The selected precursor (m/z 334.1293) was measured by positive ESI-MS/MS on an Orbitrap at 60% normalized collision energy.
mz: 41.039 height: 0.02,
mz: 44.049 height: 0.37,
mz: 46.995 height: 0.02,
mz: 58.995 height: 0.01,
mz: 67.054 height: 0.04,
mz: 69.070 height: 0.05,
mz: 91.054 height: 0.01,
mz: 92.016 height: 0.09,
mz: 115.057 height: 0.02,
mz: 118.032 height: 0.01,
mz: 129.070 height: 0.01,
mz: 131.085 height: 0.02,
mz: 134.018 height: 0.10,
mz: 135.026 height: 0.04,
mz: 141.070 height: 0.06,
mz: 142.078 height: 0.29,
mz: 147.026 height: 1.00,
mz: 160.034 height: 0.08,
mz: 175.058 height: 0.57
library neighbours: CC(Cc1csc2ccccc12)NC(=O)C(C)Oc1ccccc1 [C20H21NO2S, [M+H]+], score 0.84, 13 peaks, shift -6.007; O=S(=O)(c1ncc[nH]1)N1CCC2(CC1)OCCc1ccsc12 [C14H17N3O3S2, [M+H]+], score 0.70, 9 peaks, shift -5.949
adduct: [M+H]+
formula: C18H23NOS2
groups: amide, thioether, benzene ring, thiophene
smiles: c1ccc2c(CC(C)NC(=O)CSC3CCCC3)csc2c1
